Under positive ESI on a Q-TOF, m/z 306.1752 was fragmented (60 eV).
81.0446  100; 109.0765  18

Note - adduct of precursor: [M+H]+
Neutral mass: 305.1674
Formula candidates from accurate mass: C15H23N5S (+1.7 ppm), C13H25FN3O2P (+3.5 ppm), C14H27NO4S (+6.0 ppm), C17H24ClN3 (+6.7 ppm), C7H22ClF2N9 (+8.0 ppm); 16 CHNOPSFCl formulas within 10 ppm
Give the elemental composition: C15H23N5S
Elucidated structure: CCn1nccc1CNc1nnc(CC2CCCCC2)s1
